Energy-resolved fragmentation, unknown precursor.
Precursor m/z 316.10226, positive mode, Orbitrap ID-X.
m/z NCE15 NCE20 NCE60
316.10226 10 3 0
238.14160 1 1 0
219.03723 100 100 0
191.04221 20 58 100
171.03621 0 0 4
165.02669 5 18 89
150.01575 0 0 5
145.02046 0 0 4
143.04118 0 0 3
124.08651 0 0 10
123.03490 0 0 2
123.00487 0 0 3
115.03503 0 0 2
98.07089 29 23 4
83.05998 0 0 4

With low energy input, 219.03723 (C8H6F3N2O2+) is the prominent product ion; with high energy input, 191.04221 (C7H6F3N2O+) is.
- In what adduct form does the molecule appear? [M+H]+
- Formula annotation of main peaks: 219.03723 C8H6F3N2O2+, 191.04221 C7H6F3N2O+, 165.02669 C5H4F3N2O+, 98.07089 C4H8N3+
- Formula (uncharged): C12H12F3N5O2
- Candidate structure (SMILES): CC(C(=O)Nc1cnn(C)c1)n1nc(C(F)(F)F)ccc1=O
